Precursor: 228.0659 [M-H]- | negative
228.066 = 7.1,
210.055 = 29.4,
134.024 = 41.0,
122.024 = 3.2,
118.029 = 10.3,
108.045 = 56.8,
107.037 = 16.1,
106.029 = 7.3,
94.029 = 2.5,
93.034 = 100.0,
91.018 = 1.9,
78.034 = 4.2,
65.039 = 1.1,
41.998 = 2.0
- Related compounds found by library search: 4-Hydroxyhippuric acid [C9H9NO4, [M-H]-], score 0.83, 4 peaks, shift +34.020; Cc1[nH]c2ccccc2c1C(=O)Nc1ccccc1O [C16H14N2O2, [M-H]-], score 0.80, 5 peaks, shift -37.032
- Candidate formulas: C8H12ClN5O (+0.6 ppm), C7H12N5O2P (+1.4 ppm), C8H11F4NO2 (+2.6 ppm), C13H11NO3 (-3.1 ppm); 7 CHNOPSFCl formulas within 5 ppm
- Which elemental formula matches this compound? C13H11NO3
- Annotated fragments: 134.024 C7H4NO2-; 108.045 C6H6NO-; 93.034 C6H5O-
- Structural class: Benzene and substituted derivatives / Anilides
- Key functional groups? amide; phenol; benzene ring
- Tentative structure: O=C(Nc1ccc(O)cc1)c1ccccc1O
- Exam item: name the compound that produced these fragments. osalmid
- MS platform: Orbitrap ID-X
- Which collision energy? 45% (normalized)
